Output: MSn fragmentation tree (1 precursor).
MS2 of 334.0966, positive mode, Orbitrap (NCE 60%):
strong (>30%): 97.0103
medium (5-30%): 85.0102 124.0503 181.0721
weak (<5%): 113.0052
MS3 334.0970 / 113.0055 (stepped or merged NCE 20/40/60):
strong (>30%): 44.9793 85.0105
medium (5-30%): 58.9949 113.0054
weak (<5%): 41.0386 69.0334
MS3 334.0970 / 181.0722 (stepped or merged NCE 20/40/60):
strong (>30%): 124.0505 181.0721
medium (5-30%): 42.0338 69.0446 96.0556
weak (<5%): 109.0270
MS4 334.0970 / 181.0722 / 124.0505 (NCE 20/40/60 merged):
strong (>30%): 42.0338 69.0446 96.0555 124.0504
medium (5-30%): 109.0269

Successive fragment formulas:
C14H16N5O3S+, minus C7H7NOS gives C7H9N4O2+, minus C2H3NO gives C5H6N3O+
Adduct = [M+H]+
Formula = C14H15N5O3S
Smiles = Cn1c(=O)c2c(ncn2CC(=O)NCc2ccsc2)n(C)c1=O
